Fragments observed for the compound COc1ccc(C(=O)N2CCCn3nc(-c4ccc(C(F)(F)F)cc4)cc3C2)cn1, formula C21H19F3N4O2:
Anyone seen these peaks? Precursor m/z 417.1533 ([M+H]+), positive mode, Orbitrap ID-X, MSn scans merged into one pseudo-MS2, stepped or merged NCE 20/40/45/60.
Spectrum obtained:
53.0385 ... 9 "C4H5+";
65.0259 ... 12 "C4H3N+";
66.0099 ... 15 "C4H2O+";
93.0208 ... 19;
95.0126 ... 18;
108.0442 ... 15 "C6H6NO+";
136.0392 ... 100 "C7H6NO2+";
417.1531 ... 75 "C21H20F3N4O2+"
